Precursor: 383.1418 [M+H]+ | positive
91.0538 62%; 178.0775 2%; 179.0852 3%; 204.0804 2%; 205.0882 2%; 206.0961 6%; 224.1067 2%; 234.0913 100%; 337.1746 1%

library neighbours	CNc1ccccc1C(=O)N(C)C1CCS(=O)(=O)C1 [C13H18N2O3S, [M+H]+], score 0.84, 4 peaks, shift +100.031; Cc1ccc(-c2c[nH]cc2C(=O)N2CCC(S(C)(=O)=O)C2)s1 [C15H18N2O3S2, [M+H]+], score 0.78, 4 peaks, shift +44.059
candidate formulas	C9H22F3N6O5P (+1.0 ppm), C15H23N6O2PS (+1.2 ppm), C21H22N2O3S (-1.5 ppm), C15H25Cl2FN4O2 (+1.7 ppm), C23H23ClO3 (+2.5 ppm); 63 CHNOPSFCl formulas within 5 ppm
formula	C21H22N2O3S
fragments	234.0913 C16H12NO+, 206.0961 C15H12N+, 91.0538 C7H7+
diagnostic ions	91.0538 = benzyl/tropylium
smiles	CSCCC(NC(=O)c1ccc2ccn(Cc3ccccc3)c2c1)C(=O)O
instrument	Orbitrap ID-X
collision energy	stepped or merged NCE 15/20/60
